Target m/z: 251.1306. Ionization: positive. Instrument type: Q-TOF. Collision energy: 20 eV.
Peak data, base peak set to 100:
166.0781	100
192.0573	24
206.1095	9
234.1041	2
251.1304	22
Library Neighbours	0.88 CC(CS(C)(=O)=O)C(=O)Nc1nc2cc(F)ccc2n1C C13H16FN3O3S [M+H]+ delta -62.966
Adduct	[M+H]+
Formula	C12H15FN4O
Fragments	206.1095 C11H13FN3+, 192.0573 C9H7FN3O+, 166.0781 C8H9FN3+
Neutral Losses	CH3NO (formamide (or NH3 + CO)) to 206.1095
Rdbe	7
Smiles	CCC(N)C(=O)Nc1nc2cc(F)ccc2n1C
